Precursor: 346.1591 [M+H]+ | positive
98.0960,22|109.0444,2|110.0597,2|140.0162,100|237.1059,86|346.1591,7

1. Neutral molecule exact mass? 345.1511
2. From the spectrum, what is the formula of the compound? C18H23N3O2S
3. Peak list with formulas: 237.1059 C12H17N2OS+, 140.0162 C6H6NOS+, 98.0960 C6H12N+
4. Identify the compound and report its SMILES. Cc1nc(C)c(C(=O)N2CCC(COc3ncccc3C)CC2)s1
5. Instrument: Orbitrap ID-X
6. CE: NCE 20%
